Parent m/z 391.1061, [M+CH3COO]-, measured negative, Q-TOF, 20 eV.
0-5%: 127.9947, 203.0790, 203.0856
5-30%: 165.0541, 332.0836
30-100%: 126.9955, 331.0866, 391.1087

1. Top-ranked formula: C17H17ClN2O3
2. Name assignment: 2-{[3-(2-chlorophenoxy)pyrrolidin-1-yl]methyl}pyridine-3-carboxylic acid
3. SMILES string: O=C(O)c1cccnc1CN1CCC(Oc2ccccc2Cl)C1
